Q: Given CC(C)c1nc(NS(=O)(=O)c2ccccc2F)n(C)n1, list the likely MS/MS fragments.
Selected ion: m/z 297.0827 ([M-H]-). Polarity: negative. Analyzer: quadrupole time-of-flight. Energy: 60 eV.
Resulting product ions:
{"data": [[66.010, 17], [95.030, 24, "C6H4F-"], [117.046, 100], [124.077, 39], [135.036, 25], [137.083, 24, "C6H9N4-"], [198.998, 16], [245.014, 59]]}
